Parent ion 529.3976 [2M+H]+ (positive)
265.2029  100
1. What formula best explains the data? C14H24N4O
2. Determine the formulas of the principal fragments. 265.2029 C14H25N4O+
3. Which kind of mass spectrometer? Bruker timsTOF Pro 2
4. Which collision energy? 20 eV
5. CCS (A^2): 231.2
